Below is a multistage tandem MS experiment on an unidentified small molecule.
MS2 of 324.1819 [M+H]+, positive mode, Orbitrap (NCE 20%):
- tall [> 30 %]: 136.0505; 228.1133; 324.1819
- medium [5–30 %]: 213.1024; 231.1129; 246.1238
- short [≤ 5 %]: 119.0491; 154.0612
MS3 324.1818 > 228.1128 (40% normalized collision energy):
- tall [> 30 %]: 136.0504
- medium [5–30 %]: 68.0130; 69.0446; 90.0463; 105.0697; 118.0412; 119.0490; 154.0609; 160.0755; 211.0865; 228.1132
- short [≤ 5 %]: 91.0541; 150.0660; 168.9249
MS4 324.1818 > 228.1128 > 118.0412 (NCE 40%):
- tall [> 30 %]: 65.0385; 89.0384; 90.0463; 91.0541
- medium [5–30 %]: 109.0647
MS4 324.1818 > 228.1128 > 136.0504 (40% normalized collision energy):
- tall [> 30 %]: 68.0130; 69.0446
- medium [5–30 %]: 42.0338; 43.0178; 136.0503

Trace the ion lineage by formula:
C18H22N5O+ -(C5H8N2)-> C13H14N3O+ -(C5H8N3)-> C8H6O+
C18H22N5O+ -(C5H8N2)-> C13H14N3O+ -(C7H8)-> C6H6N3O+
- Neutral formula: C18H21N5O
- Any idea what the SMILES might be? Cc1cc(C)n(Cc2cccc(C(=O)Nc3c(C)n[nH]c3C)c2)n1
